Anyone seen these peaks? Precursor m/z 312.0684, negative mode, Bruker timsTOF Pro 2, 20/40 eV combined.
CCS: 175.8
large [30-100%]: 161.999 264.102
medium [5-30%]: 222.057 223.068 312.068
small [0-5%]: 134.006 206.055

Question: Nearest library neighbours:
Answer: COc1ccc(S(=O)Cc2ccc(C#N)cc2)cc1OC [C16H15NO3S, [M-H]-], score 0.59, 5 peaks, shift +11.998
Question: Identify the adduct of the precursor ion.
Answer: [M-H]-
Question: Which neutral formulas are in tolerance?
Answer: C10H12FN7O2S (-0.1 ppm), C10H18ClFN3O3P (-0.5 ppm), C17H15NO3S (-5.1 ppm), C11H14F3NO6 (-5.3 ppm), C15H12ClN5O (+8.4 ppm); 59 CHNOPSFCl formulas within 10 ppm
Question: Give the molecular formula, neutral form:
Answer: C17H15NO3S
Question: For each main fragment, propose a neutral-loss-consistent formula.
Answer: 161.999 C8H4NOS-, 134.006 C7H4NS-
Question: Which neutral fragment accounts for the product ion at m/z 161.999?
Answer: C9H10O2
Question: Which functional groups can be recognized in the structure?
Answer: nitrile; benzene ring
Question: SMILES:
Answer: N#Cc1ccc(CS(=O)c2ccc3c(c2)OCCCO3)cc1
